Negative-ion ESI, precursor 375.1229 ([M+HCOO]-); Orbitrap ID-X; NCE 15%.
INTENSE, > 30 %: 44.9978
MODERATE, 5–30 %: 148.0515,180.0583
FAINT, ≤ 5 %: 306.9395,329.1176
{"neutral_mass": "330.1247", "candidate_formulas": "C17H19ClN4O (-0.1 ppm), C11H20F2N2O7 (+2.5 ppm), C12H19ClF4N4 (+3.8 ppm), C9H17F3N6O4 (-5.0 ppm); 31 CHNOPSFCl formulas within 5 ppm", "formula": "C17H19ClN4O", "fragments": "329.1176 C17H18ClN4O-; 180.0583 C10H11ClN-; 148.0515 C7H6N3O-", "smiles": "CC1(C)CN(C(=O)C2CCc3nncn3C2)c2cccc(Cl)c21"}
